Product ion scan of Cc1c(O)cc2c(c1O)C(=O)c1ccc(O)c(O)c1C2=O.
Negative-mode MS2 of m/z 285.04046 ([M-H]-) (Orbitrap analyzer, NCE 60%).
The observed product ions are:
# m/z (Th)	RA
285.03964	201
257.04449	1000
242.02116	376
241.04962	447
229.04952	187
213.05470	381
198.03125	167
185.05981	289
